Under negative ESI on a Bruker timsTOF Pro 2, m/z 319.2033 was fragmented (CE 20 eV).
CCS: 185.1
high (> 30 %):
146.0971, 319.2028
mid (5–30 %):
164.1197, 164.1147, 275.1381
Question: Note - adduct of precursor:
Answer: [M-H]-
Question: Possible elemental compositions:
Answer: C18H28N2O3 (+1.8 ppm), C17H33ClO3 (-3.9 ppm), C13H26F2N6O (-9.5 ppm); 15 CHNOPSFCl formulas within 10 ppm
Question: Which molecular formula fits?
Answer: C18H28N2O3
Question: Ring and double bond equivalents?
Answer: 6
Question: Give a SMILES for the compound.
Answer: Cc1ccc(CN(CCO)C(=O)NC2CC(C)OC(C)C2)cc1
Question: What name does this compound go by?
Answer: 3-(2,6-dimethyloxan-4-yl)-1-(2-hydroxyethyl)-1-[(4-methylphenyl)methyl]urea
